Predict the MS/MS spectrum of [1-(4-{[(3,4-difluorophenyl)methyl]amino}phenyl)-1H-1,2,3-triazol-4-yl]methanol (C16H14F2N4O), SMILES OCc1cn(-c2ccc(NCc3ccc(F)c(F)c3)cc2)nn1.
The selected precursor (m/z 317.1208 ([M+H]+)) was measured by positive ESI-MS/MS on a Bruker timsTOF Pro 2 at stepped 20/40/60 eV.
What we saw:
91.054|6 (C7H7+), 101.020|9, 107.029|5 (C7H4F+), 118.065|5, 127.036|100 (C7H5F2+), 128.044|16 (C7H6F2+), 145.077|39, 317.121|36 (C16H15F2N4O+)
